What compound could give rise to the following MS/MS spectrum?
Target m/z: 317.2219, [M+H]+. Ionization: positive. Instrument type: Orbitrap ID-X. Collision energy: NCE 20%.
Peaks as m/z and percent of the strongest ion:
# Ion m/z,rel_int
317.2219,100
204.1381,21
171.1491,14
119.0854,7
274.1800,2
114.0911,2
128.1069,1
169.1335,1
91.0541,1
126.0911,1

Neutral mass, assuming [M+H]+: 317.2219 - 1.0073 = 316.2146 Da.
Accurate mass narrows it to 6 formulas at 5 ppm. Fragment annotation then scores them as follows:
C14H29ClN6 +1.3 ppm, 42%
C19H28N2O2 -1.4 ppm, 100%
C12H25FN8O +3.4 ppm, 95%
C12H28N8S -3.6 ppm, 21%
Result: C19H28N2O2 explains the most MS/MS signal at -1.4 ppm, RDBE 7.
Going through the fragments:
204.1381 C13H18NO+, loss of C6H11NO
171.1491 C9H19N2O+, loss of C10H10O
119.0854 C9H11+, loss of C10H18N2O2
Answer: C19H28N2O2, CCC(C(=O)N1CCCN(C2CCOC2)CC1)c1ccccc1
